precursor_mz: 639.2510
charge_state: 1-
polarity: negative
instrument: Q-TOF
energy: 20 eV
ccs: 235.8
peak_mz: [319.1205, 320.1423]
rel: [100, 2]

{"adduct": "[2M-H]-", "formula": "C15H17FN4O3"}
